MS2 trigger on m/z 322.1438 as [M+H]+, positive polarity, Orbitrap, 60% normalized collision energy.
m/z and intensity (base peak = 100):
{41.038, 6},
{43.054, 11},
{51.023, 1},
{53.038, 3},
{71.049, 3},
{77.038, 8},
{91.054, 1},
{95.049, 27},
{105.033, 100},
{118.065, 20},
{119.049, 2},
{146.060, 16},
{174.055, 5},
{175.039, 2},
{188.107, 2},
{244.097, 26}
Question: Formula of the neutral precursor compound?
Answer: C20H19NO3
Question: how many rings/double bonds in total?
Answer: 12
Question: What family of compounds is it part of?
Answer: Organic oxygen compounds / Organooxygen compounds
Question: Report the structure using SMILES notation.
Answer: c1(C(=O)c2ccccc2)oc2cc(NC(=O)C(C)C)ccc2c1C
